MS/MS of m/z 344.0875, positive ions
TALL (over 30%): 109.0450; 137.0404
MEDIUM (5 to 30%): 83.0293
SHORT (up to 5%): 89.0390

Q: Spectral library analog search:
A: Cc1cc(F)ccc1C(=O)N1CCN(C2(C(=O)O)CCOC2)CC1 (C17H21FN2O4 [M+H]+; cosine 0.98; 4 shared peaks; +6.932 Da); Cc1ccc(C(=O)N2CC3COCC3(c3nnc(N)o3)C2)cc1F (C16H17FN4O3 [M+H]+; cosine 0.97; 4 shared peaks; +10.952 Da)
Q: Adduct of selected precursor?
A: [M+H]+
Q: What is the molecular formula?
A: C17H14FN3O2S
Q: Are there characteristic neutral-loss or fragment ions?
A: 109.0450 = fluorobenzyl
Q: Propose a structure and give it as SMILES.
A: COc1cccc(-c2nsc(NC(=O)c3ccc(F)cc3C)n2)c1
Q: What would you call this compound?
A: 4-fluoro-N-[3-(3-methoxyphenyl)-1,2,4-thiadiazol-5-yl]-2-methylbenzamide
Q: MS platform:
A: Bruker timsTOF Pro 2
Q: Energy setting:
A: 60 eV
